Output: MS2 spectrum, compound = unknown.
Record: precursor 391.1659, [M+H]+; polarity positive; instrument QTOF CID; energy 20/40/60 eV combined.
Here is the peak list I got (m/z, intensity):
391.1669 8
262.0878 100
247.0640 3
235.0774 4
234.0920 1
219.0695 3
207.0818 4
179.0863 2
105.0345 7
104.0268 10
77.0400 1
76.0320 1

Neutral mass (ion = [M+H]+): 391.1659 - 1.0073 = 390.1586 Da.
At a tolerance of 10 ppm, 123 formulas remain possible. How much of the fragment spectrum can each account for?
C16H22N8O2S 0.0 ppm, 98%
C14H24FN6O4P +1.4 ppm, 96%
C23H22N2O4 +1.7 ppm, 100%
C13H20F2N8O4 +2.7 ppm, 96%
Equal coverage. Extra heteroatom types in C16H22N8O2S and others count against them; C23H22N2O4 stands (+1.7 ppm, RDBE 14).
Here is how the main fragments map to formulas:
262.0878 C17H12NO2+, loss of C6H11NO2
247.0640 C16H9NO2+, loss of C7H14NO2
105.0345 C7H5O+, loss of C16H18N2O3; benzoyl
104.0268 C7H4O+, loss of C16H19N2O3
Substructures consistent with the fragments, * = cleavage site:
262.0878 *C(=O)c1ccccc1-c1ncc(-c2ccc(C)cc2)o1
247.0640 *C(=O)c1ccccc1-c1ncc(-c2ccc(*)cc2)o1
105.0345 *C(=O)c1ccccc1*
104.0268 *C(=O)c1ccccc1*
Structure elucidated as Cc1ccc(-c2cnc(-c3ccccc3C(=O)N3CCC(C(=O)O)CC3)o2)cc1; its formula is C23H22N2O4.
